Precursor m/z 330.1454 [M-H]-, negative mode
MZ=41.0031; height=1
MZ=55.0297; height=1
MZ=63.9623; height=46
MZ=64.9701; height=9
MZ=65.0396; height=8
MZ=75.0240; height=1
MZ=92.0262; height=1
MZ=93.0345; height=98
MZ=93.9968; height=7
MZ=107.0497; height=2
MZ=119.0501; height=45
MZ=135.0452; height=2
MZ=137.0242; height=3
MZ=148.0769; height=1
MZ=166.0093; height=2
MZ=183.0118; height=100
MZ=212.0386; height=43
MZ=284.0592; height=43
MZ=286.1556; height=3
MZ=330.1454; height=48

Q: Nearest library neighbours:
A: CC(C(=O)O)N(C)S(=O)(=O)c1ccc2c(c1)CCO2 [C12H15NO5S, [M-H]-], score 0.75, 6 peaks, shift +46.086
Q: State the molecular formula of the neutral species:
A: C17H21N3O4
Q: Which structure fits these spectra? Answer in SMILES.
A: C1CCN(CCOc2cccc(C(=O)O)c2)CC1c1nc(C)no1
Q: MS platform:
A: Orbitrap ID-X, MSn scans merged into one pseudo-MS2
Q: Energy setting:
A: merged NCE 20/30/40/60
